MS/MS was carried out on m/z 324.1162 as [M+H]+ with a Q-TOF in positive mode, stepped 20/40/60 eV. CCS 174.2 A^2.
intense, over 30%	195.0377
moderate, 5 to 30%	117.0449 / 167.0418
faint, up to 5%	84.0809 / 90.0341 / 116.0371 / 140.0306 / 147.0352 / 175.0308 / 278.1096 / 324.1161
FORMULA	C15H15F2N3O3
GROUPS	carboxylic acid; amide; benzene ring; piperidine; imidazole
SMILES	O=C(O)C1CCCCN1C(=O)c1ccc2[nH]c(C(F)F)nc2c1
